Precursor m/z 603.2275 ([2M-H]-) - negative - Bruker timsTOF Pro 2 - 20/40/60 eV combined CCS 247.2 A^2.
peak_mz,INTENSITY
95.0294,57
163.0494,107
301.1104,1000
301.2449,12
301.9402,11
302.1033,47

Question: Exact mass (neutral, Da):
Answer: 302.1179
Question: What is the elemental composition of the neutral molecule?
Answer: C15H15FN4O2
Question: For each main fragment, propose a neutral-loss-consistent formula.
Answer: 301.1104 C15H14FN4O2-
Question: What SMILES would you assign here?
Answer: O=C(c1cc(O)ccn1)N1CCN(c2ccc(F)cn2)CC1
